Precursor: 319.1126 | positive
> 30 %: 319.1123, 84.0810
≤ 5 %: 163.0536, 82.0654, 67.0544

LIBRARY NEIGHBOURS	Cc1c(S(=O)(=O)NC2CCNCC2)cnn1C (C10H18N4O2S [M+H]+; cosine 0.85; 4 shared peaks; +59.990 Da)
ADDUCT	[M+H]+
FORMULA	C13H19FN2O4S
NAME	2-fluoro-4,5-dimethoxy-N-(piperidin-3-yl)benzene-1-sulfonamide
SMILES	COc1cc(F)c(S(=O)(=O)NC2CCCNC2)cc1OC
INSTRUMENT	Bruker timsTOF Pro 2
COLLISION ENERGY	20/40/60 eV combined
CCS	173.2
